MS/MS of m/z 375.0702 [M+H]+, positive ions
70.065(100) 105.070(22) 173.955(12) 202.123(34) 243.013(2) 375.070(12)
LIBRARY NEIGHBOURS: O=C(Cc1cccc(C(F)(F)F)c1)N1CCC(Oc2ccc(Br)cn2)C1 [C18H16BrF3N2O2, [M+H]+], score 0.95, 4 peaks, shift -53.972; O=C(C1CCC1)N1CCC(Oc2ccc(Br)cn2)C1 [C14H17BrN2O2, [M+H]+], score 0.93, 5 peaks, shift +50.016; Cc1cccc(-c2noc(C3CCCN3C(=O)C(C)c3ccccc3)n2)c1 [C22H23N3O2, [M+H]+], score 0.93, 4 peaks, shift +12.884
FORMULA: C18H19BrN2O2
PRECURSOR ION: C18H20BrN2O2+
FRAGMENTS: 202.123 C13H16NO+, 173.955 C5H5BrNO+, 105.070 C8H9+, 70.065 C4H8N+
DIAGNOSTIC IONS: 70.065 = pyrrolinium (proline/pyrrolidine immonium)
GROUPS: amide; benzene ring; pyridine; pyrrolidine; aryl bromide
SMILES: Cc1cccc(CC(=O)N2CCC(Oc3ncccc3Br)C2)c1
INSTRUMENT: Orbitrap ID-X
COLLISION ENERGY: stepped or merged NCE 20/30/60
